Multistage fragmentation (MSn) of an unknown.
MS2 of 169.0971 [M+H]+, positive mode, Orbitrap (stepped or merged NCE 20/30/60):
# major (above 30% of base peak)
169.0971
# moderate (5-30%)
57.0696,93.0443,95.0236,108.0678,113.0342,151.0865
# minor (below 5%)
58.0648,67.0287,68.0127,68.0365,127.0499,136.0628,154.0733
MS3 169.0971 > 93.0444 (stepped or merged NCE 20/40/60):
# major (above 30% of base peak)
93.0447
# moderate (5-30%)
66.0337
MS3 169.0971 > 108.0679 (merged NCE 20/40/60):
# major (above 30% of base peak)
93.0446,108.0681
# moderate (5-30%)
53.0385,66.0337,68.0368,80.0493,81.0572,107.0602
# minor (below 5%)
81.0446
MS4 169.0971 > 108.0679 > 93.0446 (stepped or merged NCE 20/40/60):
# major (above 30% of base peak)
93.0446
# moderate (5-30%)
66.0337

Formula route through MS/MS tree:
C8H13N2O2+ -(C3H8O2)-> C5H5N2+
C8H13N2O2+ -(C2H5O2)-> C6H8N2+ -(CH3)-> C5H5N2+
Neutral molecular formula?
C8H12N2O2
Which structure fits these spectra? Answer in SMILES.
c1(C(=O)O)nc[nH]c1C(C)(C)C
